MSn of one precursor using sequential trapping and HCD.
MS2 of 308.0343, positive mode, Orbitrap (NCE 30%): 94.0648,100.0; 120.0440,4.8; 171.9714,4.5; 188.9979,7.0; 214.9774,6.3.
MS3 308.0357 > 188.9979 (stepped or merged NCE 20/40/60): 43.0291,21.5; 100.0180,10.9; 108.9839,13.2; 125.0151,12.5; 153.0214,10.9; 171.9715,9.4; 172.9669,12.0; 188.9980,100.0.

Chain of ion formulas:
C14H12Cl2N3O+ -(C7H5NO)-> C7H7Cl2N2+
- Fragmented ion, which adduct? [M+H]+
- Molecular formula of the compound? C14H11Cl2N3O
- Write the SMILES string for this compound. c1ccccc1NC(=O)NN=Cc1cccc(Cl)c1Cl
